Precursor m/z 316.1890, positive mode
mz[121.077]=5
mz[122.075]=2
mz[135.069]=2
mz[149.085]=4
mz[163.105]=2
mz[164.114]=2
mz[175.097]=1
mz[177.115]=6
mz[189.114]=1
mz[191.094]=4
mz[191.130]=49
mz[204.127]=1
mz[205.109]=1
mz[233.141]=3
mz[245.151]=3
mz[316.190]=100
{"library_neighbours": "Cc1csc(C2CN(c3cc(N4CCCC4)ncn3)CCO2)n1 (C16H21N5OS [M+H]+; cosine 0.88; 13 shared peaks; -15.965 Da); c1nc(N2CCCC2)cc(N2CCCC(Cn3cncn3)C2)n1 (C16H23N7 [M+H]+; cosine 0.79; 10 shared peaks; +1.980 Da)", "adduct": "[M+H]+", "neutral_mass": "315.1808", "candidate_formulas": "C15H21N7O (+3.1 ppm), C15H29N3S2 (+4.5 ppm), C14H25N3O5 (+7.3 ppm); 21 CHNOPSFCl formulas within 10 ppm", "formula": "C15H21N7O", "fragments": "191.130 C10H15N4+; 191.094 C9H11N4O+; 177.115 C9H13N4+", "groups": "morpholine, pyrrolidine, pyrimidine", "smiles": "Cc1n[nH]c(C2CN(c3cc(N4CCCC4)ncn3)CCO2)n1", "instrument": "Bruker timsTOF Pro 2", "collision_energy": "20/40/60 eV combined", "ccs": "174.7"}
